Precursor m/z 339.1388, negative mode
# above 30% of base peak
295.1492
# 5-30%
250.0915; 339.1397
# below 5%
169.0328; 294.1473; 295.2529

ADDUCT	[M-H]-
FORMULA	C16H24N2O4S
NEUTRAL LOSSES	CO2 (carbon dioxide) to 295.1492
SMILES	OC(=O)C1CC(N(C)C)CN(S(=O)(=O)c2ccc(CC)cc2)C1
NAME	5-(dimethylamino)-1-(4-ethylbenzenesulfonyl)piperidine-3-carboxylic acid
INSTRUMENT	Bruker timsTOF Pro 2
COLLISION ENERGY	20 eV
CCS	186.7
